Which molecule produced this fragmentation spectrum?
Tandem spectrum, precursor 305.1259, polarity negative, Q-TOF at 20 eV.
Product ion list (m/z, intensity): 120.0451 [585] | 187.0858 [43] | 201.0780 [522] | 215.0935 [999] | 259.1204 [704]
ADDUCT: [M+HCOO]-
NEUTRAL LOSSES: CH2O2 (formic acid from the adduct) to 259.1204
FORMULA: C13H16N4O2
GROUPS: amide, alcohol, benzene ring
SMILES: c1ccccc1C(=O)NCc1cn(CC(C)O)nn1
